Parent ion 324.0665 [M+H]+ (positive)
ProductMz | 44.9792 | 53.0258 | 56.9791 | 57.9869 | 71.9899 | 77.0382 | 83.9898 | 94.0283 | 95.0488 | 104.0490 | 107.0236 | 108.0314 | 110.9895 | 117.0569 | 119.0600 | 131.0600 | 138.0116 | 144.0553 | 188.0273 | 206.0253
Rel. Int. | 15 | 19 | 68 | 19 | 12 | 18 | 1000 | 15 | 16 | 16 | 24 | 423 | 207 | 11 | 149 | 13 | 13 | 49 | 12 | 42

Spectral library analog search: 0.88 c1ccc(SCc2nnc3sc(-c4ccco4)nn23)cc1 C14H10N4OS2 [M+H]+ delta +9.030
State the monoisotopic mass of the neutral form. 323.0589
Candidate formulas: C14H9N7OS (+0.9 ppm), C13H19ClFNOS2 (+3.6 ppm), C7H13ClF3N5O4 (-4.9 ppm); 42 CHNOPSFCl formulas within 5 ppm
Give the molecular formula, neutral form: C14H9N7OS
Structure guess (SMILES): c1coc(-c2nn3c(Cn4nnc5ccccc54)nnc3s2)c1
Which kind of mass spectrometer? Orbitrap ID-X
CE: 60% (normalized)
